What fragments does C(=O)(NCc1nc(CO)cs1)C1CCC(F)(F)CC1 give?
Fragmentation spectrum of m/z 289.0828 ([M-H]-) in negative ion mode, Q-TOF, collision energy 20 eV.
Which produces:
#M/Z,Rel. Int.,annotation
114.002,20,C4H4NOS-
138.999,2,
169.008,9,C6H5N2O2S-
249.071,5,C12H13N2O2S-
269.077,100,C12H14FN2O2S-
289.084,50,C12H15F2N2O2S-
Collision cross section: 166.1
